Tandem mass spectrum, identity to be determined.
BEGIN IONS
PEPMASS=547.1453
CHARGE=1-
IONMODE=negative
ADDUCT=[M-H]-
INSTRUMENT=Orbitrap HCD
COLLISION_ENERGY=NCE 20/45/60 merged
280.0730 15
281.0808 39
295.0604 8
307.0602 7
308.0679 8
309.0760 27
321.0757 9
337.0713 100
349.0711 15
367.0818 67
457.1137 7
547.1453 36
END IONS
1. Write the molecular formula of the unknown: C26H28O13
2. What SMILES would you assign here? O=c1cc(-c2ccccc2)oc2c(C3OC(CO)C(O)C(O)C3O)c(O)c(C3OCC(O)C(O)C3O)c(O)c12
3. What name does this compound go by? Chrysin 6-C-arabinoside 8-C-glucoside
4. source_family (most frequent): Lamiaceae
